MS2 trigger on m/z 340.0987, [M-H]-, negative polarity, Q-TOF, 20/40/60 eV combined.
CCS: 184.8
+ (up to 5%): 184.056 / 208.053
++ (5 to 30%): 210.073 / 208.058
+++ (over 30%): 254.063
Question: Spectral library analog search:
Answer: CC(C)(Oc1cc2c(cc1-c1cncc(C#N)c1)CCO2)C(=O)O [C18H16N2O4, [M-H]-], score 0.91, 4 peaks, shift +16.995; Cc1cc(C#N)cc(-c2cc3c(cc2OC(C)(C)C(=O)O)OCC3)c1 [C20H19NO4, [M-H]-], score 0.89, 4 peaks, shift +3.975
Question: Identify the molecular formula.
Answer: C19H16FNO4
Question: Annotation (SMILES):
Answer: CC(C)(Oc1cc2c(cc1-c1cc(F)cc(C#N)c1)CCO2)C(=O)O
